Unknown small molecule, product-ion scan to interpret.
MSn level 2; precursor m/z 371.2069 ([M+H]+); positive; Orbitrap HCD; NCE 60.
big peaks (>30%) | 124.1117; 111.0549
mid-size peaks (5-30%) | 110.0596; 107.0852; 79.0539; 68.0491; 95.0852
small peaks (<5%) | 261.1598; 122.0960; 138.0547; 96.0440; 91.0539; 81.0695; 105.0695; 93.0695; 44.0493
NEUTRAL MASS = 370.2005
PRECURSOR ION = C20H27N4O3+
FORMULA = C20H26N4O3
SMILES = n1cc(C)cnc1OCC12CCCC1CN(C(=O)Cc1c(C)noc1C)C2
